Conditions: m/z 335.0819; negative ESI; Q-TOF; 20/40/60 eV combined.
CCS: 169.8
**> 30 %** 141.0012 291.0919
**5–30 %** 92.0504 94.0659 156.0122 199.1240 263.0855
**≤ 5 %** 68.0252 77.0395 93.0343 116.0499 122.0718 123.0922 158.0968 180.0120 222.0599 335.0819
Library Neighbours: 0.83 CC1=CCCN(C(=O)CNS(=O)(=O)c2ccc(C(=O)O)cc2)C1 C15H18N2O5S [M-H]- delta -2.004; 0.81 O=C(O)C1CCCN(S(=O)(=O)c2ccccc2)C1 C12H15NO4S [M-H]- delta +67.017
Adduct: [M-H]-
Formula: C14H16N4O4S
Neutral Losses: CO2 (carbon dioxide) to 291.0919
Rdbe: 9
Smiles: O=C(O)c1ccccc1S(=O)(=O)N1CCCC(n2ccnn2)C1
